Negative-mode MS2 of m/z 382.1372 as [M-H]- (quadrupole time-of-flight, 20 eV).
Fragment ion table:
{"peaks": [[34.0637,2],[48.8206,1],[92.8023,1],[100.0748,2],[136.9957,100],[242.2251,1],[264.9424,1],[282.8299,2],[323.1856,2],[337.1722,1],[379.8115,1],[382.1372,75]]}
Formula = C18H20F3N3O3
Groups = amide; benzene ring; trifluoromethyl
Smiles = CCC1(CNC(=O)c2cccc(-c3noc(C(F)(F)F)n3)c2)CCOCC1
